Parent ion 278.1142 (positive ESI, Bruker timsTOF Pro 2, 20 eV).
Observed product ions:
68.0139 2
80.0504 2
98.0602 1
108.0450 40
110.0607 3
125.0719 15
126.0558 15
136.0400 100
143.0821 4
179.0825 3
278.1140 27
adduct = [M+H]+
formula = C13H15N3O4
smiles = O=C(NCCN1C(=O)CCC1=O)c1conc1C1CC1
